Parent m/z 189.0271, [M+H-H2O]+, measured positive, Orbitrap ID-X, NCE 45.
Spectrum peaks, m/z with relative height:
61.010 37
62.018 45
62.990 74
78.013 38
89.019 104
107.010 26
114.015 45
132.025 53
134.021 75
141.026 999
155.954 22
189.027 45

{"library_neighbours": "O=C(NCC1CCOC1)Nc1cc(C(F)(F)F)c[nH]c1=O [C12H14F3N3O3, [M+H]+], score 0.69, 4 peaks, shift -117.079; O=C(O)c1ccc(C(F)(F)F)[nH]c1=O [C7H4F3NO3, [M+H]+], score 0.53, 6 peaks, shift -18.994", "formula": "C7H5F3N2O2", "fragments": "141.026 C6H3F2N2+", "name": "2-AMINO-4-(TRIFLUOROMETHYL)NICOTINIC ACID", "smiles": "Nc1nccc(C(F)(F)F)c1C(=O)O"}
